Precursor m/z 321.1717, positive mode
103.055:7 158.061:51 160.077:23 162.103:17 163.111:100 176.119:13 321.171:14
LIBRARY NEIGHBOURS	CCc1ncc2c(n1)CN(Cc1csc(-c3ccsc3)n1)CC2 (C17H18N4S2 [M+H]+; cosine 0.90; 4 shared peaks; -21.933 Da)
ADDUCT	[M+H]+
FORMULA	C19H20N4O
FRAGMENTS	162.103 C9H12N3+, 160.077 C10H10NO+, 158.061 C10H8NO+
SMILES	CCc1ncc2c(n1)CN(Cc1ncc(-c3ccccc3)o1)CC2
INSTRUMENT	Bruker timsTOF Pro 2
COLLISION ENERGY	20 eV
CCS	180.8
